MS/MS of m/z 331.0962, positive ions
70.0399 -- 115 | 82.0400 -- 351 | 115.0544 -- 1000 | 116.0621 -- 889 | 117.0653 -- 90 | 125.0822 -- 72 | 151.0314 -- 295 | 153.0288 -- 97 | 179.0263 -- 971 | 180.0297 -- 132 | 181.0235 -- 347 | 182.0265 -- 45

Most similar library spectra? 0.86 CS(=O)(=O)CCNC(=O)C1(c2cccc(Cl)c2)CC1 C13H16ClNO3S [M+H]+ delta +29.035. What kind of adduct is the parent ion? [M+H]+. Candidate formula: C16H15ClN4O2. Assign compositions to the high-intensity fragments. 179.0263 C10H8ClO+; 151.0314 C9H8Cl+; 116.0621 C9H8+; 115.0544 C9H7+; 82.0400 C3H4N3+. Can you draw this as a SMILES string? Cc1c(Cl)ccc2c(CC(=O)N3CCn4cnnc4C3)coc12. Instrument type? Bruker timsTOF Pro 2. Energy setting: 60 eV. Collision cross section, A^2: 167.0.
